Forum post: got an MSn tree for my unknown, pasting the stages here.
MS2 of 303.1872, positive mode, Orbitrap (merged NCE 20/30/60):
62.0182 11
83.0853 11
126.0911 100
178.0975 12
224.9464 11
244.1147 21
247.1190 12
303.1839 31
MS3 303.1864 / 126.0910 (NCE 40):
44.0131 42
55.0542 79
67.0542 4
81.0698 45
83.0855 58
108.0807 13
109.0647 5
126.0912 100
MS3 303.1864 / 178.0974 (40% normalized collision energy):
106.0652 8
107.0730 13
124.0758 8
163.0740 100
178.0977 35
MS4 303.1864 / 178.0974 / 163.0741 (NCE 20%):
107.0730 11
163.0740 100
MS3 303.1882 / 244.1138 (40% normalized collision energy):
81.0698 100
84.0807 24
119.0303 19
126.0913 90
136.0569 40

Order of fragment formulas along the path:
C15H25F2N2O2+, minus C8H13F2NO gives C7H12NO+
adduct: [M+H]+
formula: C15H24F2N2O2
smiles: CC(C)NC(=O)C1CCCC(NC(=O)C2C(C)C2(F)F)C1
